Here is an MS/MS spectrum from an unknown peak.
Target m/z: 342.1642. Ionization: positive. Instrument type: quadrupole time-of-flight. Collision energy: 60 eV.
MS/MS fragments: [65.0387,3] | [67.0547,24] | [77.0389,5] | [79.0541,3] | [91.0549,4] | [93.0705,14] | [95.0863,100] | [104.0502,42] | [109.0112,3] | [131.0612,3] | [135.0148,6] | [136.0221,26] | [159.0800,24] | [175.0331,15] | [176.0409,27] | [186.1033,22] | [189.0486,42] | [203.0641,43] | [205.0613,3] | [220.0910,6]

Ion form [M+H]+; neutral M computed as 342.1642 - 1.0073 = 341.1569.
Of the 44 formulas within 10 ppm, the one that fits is C19H23N3OS (+2.2 ppm, RDBE 10).
Explained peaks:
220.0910 C11H14N3S+, loss of C8H10O
203.0641 C11H11N2S+, loss of C8H13NO
189.0486 C10H9N2S+, loss of C9H15NO
176.0409 C9H8N2S+, loss of C10H16NO
175.0331 C9H7N2S+, loss of C10H17NO
104.0502 C7H6N+, loss of C12H18N2OS
95.0863 C7H11+, loss of C12H13N3OS
93.0705 C7H9+, loss of C12H15N3OS
67.0547 C5H7+, loss of C14H17N3OS
Explained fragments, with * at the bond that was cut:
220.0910 *NCCCc1nc(-c2ccncc2)cs1
203.0641 *CCCc1nc(-c2ccncc2)cs1
189.0486 *CCc1nc(-c2ccncc2)cs1
176.0409 *Cc1nc(-c2ccncc2)cs1
We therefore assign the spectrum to C(CNC(=O)C1CC2CCC1C2)Cc1nc(-c2ccncc2)cs1, a compound of formula C19H23N3OS.
